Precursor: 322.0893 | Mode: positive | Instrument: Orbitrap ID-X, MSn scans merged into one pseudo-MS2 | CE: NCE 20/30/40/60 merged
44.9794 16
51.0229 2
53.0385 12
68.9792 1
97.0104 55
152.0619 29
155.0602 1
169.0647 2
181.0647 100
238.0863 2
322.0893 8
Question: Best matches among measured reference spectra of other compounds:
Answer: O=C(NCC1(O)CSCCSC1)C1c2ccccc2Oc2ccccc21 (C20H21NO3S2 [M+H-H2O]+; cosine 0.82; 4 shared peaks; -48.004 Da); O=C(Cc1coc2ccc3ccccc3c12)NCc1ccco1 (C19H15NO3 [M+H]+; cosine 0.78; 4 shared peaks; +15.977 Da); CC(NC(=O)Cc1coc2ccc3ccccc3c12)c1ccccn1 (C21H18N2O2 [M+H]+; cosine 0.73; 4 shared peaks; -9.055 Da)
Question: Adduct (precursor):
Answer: [M+H]+
Question: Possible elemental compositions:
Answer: C19H15NO2S (-1.0 ppm), C10H17FN5O2PS (-1.4 ppm), C14H18F3NS2 (-3.9 ppm), C8H17F2N3O6S (+4.4 ppm); 32 CHNOPSFCl formulas within 5 ppm
Question: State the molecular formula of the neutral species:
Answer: C19H15NO2S
Question: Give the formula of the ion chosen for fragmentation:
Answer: C19H16NO2S+
Question: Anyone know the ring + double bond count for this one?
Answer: 13
Question: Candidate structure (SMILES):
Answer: O=C(NCc1ccsc1)C1c2ccccc2Oc2ccccc21
